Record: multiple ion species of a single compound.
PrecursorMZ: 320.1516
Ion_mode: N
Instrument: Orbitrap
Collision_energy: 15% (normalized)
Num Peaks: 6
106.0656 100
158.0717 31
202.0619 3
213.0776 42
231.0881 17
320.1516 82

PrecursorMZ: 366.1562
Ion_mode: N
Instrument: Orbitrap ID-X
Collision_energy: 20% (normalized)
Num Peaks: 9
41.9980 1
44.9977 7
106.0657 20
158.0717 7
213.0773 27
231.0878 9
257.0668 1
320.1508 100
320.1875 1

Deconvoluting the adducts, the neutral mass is 321.1589 from 320.1516 as [M-H]-, 321.1580 from 366.1562 as [M+HCOO]-.
{"formula": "C18H19N5O", "fragments": "from the [M+HCOO]- precursor, 320.1508 C18H18N5O-; 213.0773 C11H9N4O-; 158.0717 C9H8N3-; 106.0657 C7H8N-", "smiles": "Cc1ccccc1NC(=O)NCc1cc(-c2ccncc2)nn1C"}
